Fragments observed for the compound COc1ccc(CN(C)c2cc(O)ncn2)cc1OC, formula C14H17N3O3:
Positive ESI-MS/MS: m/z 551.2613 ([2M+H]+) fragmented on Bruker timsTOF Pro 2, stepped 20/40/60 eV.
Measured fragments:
# +++ [over 30%]
151.074 [C9H11O2+],276.136 [C14H18N3O3+]
# ++ [5 to 30%]
138.067 [C6H8N3O+]
# + [up to 5%]
108.055 [C5H6N3+]
CCS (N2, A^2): 217.1
